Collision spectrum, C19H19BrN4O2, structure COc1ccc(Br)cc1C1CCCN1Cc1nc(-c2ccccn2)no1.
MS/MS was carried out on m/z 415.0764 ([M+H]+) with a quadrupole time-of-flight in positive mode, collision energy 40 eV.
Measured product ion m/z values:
large [>30%]: 198.9758 / 160.0887 / 268.0333
medium [5-30%]: 168.9651 / 159.0804
small [<5%]: 239.0070 / 170.9809 / 145.0650 / 253.0105 / 120.0567 / 148.0505 / 172.0886 / 92.0631
